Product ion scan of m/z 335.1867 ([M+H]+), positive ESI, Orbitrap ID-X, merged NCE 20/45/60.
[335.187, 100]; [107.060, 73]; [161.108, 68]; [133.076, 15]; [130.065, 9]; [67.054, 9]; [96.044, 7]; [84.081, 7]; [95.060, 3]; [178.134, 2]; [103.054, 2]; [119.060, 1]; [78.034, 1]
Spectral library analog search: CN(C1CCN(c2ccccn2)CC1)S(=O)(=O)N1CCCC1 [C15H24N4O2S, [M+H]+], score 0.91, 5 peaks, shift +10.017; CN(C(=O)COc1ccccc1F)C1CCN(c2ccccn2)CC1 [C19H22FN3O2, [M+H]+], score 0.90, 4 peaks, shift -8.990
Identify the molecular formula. C20H22N4O
Precursor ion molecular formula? C20H23N4O+
Main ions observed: 161.108 C10H13N2+, 133.076 C8H9N2+, 130.065 C9H8N+, 107.060 C6H7N2+, 96.044 C5H6NO+, 95.060 C5H7N2+, 84.081 C5H10N+, 67.054 C5H7+
double_bond_equivalents: 12
Best-matching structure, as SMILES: N#Cc1ccc(CCC(=O)NCC2CCCN2c2ccccn2)cc1
